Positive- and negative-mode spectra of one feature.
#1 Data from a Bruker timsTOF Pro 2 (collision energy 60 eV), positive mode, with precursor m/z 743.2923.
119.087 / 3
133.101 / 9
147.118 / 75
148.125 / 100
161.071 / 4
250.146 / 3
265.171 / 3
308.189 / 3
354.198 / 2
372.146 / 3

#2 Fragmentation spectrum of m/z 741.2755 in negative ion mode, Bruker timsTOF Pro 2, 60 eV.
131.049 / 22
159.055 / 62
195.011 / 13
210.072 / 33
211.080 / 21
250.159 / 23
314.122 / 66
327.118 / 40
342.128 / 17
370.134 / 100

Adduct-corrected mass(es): 371.1425 from 743.2923 as [2M+H]+; 371.1414 from 741.2755 as [2M-H]-.
Q: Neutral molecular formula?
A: C18H21N5O2S
Q: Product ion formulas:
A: from the [2M+H]+ precursor, 148.125 C11H16+, 147.118 C11H15+, 133.101 C10H13+
Q: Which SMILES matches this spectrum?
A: Cc1c(C)c(C)c(S(=O)(=O)Nc2cccc(-c3nnn[nH]3)c2)c(C)c1C
